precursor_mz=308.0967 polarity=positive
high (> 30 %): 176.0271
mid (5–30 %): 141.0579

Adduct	[M+H]+
Neutral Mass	307.0888
Candidate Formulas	C15H15ClFN3O (+2.1 ppm), C8H18FNO10 (-6.7 ppm), C16H10FN5O (+8.1 ppm); 47 CHNOPSFCl formulas within 10 ppm
Formula	C15H15ClFN3O
Precursor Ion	C15H16ClFN3O+
Rdbe	9
Smiles	NC(=O)C1CC(F)CN1Cc1ccc(Cl)c2cccnc12
Instrument	Bruker timsTOF Pro 2
Collision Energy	40 eV
Ccs	162.5
